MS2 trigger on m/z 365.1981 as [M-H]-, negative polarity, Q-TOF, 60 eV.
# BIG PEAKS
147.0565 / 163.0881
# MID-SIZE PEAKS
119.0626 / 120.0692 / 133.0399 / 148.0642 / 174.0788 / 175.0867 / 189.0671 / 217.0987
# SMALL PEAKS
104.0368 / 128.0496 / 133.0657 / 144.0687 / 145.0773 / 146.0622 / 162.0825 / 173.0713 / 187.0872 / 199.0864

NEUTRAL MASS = 366.2056
PRECURSOR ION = C21H25N4O2-
FRAGMENTS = 163.0881 C9H11N2O-; 147.0565 C8H7N2O-; 120.0692 C7H8N2-
FORMULA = C21H26N4O2
RDBE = 11
GROUPS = amide; primary amine; tertiary amine; benzene ring; pyrrolidine
NAME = 4-amino-1-benzyl-N-(4-acetamido-3-methylphenyl)pyrrolidine-3-carboxamide
SMILES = CC(=O)Nc1ccc(NC(=O)C2CN(Cc3ccccc3)CC2N)cc1C
